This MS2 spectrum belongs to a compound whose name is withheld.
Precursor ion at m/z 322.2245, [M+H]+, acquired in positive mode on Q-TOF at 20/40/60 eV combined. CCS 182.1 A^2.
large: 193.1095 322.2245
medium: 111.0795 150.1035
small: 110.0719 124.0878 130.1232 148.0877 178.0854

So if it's [M+H]+, the molecule itself is 322.2245 - 1.0073 = 321.2172 Da.
Entry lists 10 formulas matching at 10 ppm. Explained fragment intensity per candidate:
C13H28FN5O3 -1.2 ppm, 99%
C16H27N5O2 +2.3 ppm, 100%
C14H32N3O3P -2.8 ppm, 97%
Selected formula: C16H27N5O2 (error +2.3 ppm, RDBE 6).
Explained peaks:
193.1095 C9H13N4O+, loss of C7H15NO
150.1035 C8H12N3+, loss of C8H16N2O2
111.0795 C7H11O+, loss of C9H17N5O
Substructure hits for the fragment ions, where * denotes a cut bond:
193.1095 *C(=O)NC1CCc2nc(CC)nn2C1
150.1035 *C1CCc2nc(CC)nn2C1
111.0795 *CCOC(C)(C*)CC
Result: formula C16H27N5O2, SMILES CCc1nc2n(n1)CC(NC(=O)N1CCOC(C)(CC)C1)CC2
